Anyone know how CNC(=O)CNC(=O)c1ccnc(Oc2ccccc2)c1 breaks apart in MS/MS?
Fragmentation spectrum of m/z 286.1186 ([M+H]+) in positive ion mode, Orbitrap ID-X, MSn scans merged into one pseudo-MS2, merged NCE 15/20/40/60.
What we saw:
-----
66.0463|3 [C5H6+];
77.0385|6 [C6H5+];
95.0490|13 [C6H7O+];
104.0494|14;
105.0446|3 [C6H5N2+];
115.0541|13;
116.0619|4;
117.0572|3;
142.0650|10 [C10H8N+];
143.0729|23 [C10H9N+];
170.0600|4 [C11H8NO+];
171.0679|76 [C11H9NO+];
203.0577|12;
227.0815|100 [C13H11N2O2+];
255.0765|18 [C14H11N2O3+];
286.1187|60 [C15H16N3O3+]
-----
